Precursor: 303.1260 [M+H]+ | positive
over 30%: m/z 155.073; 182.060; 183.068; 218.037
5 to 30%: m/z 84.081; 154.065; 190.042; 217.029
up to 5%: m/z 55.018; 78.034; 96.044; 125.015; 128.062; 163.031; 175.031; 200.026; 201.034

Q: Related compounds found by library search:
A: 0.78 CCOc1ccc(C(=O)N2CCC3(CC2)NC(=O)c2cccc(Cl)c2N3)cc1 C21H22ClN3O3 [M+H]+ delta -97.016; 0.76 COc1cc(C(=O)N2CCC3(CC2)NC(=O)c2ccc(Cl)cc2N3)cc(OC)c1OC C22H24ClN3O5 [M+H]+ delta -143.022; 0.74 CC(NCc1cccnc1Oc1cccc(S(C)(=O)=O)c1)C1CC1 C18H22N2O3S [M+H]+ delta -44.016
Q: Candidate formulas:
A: C17H19ClN2O (+0.4 ppm), C11H20F2O7 (+3.4 ppm), C9H17F3N4O4 (-4.9 ppm); 20 CHNOPSFCl formulas within 5 ppm
Q: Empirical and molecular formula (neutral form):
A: C17H19ClN2O
Q: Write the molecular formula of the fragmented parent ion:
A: C17H20ClN2O+
Q: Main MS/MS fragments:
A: 218.037 C12H9ClNO+; 182.060 C12H8NO+; 155.073 C11H9N+
Q: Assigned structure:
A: Clc1ccccc1Oc1ncccc1CN1CCCCC1
Q: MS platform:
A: Orbitrap ID-X
Q: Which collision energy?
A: 60% (normalized)
